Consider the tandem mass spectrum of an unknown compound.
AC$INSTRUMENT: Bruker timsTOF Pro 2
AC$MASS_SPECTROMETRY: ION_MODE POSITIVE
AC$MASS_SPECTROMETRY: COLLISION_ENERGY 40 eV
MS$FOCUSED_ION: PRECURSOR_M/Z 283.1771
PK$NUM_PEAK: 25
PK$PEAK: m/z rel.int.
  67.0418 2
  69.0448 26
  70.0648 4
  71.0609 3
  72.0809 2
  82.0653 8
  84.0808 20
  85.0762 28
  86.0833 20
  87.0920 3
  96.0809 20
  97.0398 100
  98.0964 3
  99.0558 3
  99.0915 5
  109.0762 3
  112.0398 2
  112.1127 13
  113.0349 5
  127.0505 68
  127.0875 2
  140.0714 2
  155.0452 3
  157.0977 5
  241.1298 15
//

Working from [M+H]+: M = 283.1771 - 1.0073 = 282.1698 Da.
Candidates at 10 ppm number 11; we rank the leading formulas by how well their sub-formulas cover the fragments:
C13H22N4O3 +2.2 ppm, 100%
C8H23ClN8O +5.3 ppm, 51%
C11H24F2N4S +3.0 ppm, 48%
C11H19FN8 -6.5 ppm, 44%
Of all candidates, C13H22N4O3 explains the product ions best (+2.2 ppm, RDBE 5).
Main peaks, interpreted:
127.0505 C5H7N2O2+, loss of C8H16N2O
97.0398 C4H5N2O+, loss of C9H18N2O2
86.0833 C4H10N2+, loss of C9H13N2O3
85.0762 C4H9N2+, loss of C9H14N2O3
69.0448 C3H5N2+, loss of C10H18N2O3
Thus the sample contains 1-[3-(dimethylamino)-4-methylpyrrolidin-1-yl]-2-[(3-methyl-1,2,4-oxadiazol-5-yl)methoxy]ethan-1-one (C13H22N4O3), drawn as Cc1noc(COCC(=O)N2CC(C)C(N(C)C)C2)n1.
